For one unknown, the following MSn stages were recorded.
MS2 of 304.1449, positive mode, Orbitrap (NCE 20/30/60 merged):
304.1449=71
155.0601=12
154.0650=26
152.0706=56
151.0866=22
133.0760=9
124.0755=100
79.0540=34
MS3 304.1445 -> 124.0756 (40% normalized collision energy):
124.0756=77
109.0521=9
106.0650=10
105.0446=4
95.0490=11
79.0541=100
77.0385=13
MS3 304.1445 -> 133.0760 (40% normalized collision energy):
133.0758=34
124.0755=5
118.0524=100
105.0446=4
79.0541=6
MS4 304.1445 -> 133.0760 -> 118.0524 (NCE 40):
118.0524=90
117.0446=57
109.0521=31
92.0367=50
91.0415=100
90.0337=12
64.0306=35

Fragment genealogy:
C19H18N3O+ -(C11H9NO)-> C8H9N2+ -(CH3)-> C7H6N2+
Q: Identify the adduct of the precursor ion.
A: [M+H]+
Q: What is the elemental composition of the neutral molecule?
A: C19H17N3O
Q: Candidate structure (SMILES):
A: CCc1ccc(C(=O)NN=Cc2cccc3ccccc23)nc1
